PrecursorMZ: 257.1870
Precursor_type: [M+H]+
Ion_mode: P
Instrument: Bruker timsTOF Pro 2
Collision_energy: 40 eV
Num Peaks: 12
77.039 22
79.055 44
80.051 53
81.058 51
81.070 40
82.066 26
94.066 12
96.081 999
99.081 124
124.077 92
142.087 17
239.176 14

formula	C13H24N2O3
smiles	O=C(CC1(O)CCCNC1)NCC1CCOCC1
